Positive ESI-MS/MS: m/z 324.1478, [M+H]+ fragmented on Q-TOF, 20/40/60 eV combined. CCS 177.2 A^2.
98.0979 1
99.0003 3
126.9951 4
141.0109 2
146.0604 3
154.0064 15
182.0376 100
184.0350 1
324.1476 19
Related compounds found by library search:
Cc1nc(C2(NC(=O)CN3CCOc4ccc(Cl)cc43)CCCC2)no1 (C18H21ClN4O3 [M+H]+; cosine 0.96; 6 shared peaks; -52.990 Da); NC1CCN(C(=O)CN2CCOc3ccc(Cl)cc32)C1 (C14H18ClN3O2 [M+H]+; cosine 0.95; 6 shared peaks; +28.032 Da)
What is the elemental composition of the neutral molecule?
C16H22ClN3O2
Major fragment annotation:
182.0376 C9H9ClNO+; 154.0064 C7H5ClNO+; 126.9951 C6H4ClO+
SMILES:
C(C(=O)N1CCC(N)CC1C)N1CCOc2ccc(Cl)cc21
